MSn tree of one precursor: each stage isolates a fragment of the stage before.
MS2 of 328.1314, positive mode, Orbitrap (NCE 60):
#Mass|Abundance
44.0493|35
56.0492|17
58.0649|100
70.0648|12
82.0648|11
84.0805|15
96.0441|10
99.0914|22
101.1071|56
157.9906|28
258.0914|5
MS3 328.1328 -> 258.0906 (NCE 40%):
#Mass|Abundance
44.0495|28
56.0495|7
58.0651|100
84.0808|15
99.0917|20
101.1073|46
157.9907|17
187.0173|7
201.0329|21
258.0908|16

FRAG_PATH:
C14H22N3O4S+ -(C4H6O)-> C10H16N3O3S+
Precursor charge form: [M+H]+. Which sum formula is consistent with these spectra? C14H21N3O4S. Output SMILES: CCOc1ccncc1S(=O)(=O)N1CCCN(C(C)=O)CC1.
